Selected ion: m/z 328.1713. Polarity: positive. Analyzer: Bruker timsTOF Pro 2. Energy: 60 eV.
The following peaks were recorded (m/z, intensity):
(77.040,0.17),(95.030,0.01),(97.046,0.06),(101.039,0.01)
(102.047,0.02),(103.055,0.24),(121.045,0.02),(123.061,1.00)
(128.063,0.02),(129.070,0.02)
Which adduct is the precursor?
[M+H]+
What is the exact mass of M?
327.1635
Which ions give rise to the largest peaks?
123.061 C8H8F+, 97.046 C6H6F+
Identify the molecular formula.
C20H22FNO2
Structure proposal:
Cc1ccc(F)c(CN(C)C(=O)C2(O)CCc3ccccc3C2)c1
